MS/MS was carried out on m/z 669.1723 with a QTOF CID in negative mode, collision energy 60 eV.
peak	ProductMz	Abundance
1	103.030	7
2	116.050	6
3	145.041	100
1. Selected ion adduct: [2M-H]-
2. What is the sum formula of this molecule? C18H13N3O4
3. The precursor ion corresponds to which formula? C36H25N6O8-
4. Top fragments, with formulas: 145.041 C8H5N2O-; 116.050 C8H6N-
5. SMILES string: O=C(O)C1CN(C(=O)c2cc(-c3ccncc3)on2)c2ccccc21
6. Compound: 1-[5-(pyridin-4-yl)-1,2-oxazole-3-carbonyl]-2,3-dihydro-1H-indole-3-carboxylic acid
